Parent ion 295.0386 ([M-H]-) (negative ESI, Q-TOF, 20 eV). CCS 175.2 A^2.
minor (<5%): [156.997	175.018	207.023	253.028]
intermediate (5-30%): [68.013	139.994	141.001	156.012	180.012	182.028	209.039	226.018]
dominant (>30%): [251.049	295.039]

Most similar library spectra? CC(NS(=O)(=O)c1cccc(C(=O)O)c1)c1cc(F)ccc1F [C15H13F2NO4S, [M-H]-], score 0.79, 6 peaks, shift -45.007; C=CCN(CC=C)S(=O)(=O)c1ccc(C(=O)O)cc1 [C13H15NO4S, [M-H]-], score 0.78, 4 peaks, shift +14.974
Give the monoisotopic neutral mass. 296.0467
Candidate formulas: C10H14FO7P (-0.8 ppm), C12H12N2O5S (-2.8 ppm), C12H15ClF2O2S (+3.2 ppm), C17H9FO4 (-8.8 ppm); 70 CHNOPSFCl formulas within 10 ppm
Chemical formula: C12H12N2O5S
What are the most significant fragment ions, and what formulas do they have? 251.049 C11H11N2O3S-, 226.018 C9H8NO4S-, 209.039 C9H9N2O2S-, 182.028 C8H8NO2S-, 156.012 C6H6NO2S-, 141.001 C6H5O2S-, 139.994 C6H4O2S-, 68.013 C3H2NO-
Substructures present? carboxylic acid, sulfonamide, benzene ring
What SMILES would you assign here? c1(C(C)NS(=O)(=O)c2ccc(C(=O)O)cc2)ccon1
